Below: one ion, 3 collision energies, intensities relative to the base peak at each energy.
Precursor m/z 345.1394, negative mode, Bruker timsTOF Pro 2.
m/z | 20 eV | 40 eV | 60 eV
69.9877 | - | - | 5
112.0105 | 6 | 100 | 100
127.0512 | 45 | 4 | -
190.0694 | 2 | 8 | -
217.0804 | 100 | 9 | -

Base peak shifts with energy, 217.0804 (C12H13N2S-) first, then 112.0105 (C4H4N2S-) at the top of the ramp.
- Precursor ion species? [M-H]-
- Determine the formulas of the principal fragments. 217.0804 C12H13N2S-, 127.0512 C5H7N2O2-, 112.0105 C4H4N2S-
- Which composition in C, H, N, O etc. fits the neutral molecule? C17H22N4O2S
- Translate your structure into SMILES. CC(=O)NCCNC(=O)Nc1nc(C)c(Cc2cccc(C)c2)s1
